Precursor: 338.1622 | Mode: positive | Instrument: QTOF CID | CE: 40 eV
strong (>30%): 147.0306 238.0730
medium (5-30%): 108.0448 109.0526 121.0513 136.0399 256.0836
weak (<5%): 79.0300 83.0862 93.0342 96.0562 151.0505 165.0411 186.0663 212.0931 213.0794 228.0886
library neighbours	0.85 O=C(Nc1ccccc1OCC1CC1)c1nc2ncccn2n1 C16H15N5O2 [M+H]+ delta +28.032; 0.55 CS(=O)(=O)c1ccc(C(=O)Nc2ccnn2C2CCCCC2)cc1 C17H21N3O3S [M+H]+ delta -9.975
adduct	[M+H]+
formula	C18H19N5O2
precursor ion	C18H20N5O2+
fragments	256.0836 C12H10N5O2+; 238.0730 C12H8N5O+; 147.0306 C6H3N4O+; 136.0399 C7H6NO2+; 121.0513 C5H5N4+
smiles	O=C(Nc1ccc(OC2CCCCC2)cc1)c1nc2ncccn2n1
name	N-[4-(cyclohexyloxy)phenyl]-[1,2,4]triazolo[1,5-a]pyrimidine-2-carboxamide
